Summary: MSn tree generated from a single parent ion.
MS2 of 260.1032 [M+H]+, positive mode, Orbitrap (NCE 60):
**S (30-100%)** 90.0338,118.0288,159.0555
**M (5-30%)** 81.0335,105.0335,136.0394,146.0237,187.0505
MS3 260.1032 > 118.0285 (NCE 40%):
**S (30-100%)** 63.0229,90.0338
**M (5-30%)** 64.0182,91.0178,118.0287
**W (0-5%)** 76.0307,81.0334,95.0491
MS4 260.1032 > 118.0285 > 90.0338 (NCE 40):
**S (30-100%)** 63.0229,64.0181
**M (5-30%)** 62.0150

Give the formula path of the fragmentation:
C13H14N3O3+ -(C6H10N2O2)-> C7H4NO+ -(CO)-> C6H4N+
1. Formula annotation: C13H13N3O3
2. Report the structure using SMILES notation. c1(C)nnc(-c2cccc(C(=O)N3CC(O)C3)c2)o1
